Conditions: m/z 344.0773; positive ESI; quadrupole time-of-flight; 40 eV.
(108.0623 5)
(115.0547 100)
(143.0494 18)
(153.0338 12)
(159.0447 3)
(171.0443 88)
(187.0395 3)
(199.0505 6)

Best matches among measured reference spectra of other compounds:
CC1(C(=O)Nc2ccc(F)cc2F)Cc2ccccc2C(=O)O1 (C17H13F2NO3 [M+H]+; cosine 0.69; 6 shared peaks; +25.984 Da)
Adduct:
[M+H]+
Molecular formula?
C15H15F2NO4S
Assign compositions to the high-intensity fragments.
171.0443 C11H7O2+, 153.0338 C11H5O+, 143.0494 C10H7O+, 108.0623 C4H8F2N+
Proposed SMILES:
CCN(CC(F)F)S(=O)(=O)c1cccc2c(C(=O)O)cccc12
